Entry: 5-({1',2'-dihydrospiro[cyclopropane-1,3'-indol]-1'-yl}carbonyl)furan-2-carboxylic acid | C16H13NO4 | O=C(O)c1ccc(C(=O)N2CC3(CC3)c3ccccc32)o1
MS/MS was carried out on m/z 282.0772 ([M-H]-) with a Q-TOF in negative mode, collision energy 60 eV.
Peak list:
mz | 92.998 | 116.049 | 128.049 | 140.047 | 142.064 | 144.081 | 156.080 | 166.068 | 168.084
Height | 100 | 44 | 6 | 16 | 70 | 52 | 5 | 48 | 24
